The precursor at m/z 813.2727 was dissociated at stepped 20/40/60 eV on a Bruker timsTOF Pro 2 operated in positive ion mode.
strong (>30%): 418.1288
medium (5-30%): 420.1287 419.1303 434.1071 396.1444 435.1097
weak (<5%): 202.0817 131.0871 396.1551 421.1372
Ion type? [2M+Na]+
Neutral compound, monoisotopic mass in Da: 395.1401
So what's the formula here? C22H22ClN3O2
Any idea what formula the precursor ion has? C44H44Cl2N6NaO4+
MS2 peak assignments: 418.1288 C22H22ClN3NaO2+
Can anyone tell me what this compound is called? N-[2-(6-chloro-1H-indol-3-yl)ethyl]-3H-spiro[2-benzofuran-1,3'-pyrrolidine]-1'-carboxamide
Proposed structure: O=C(NCCc1c[nH]c2cc(Cl)ccc12)N1CCC2(C1)OCc1ccccc12
